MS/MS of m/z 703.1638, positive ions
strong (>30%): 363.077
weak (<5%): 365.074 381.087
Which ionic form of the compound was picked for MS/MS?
[2M+Na]+
Which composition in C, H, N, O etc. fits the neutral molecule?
C13H16F4N2O2S
Which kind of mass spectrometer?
Bruker timsTOF Pro 2
Energy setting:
20 eV
CCS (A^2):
261.3
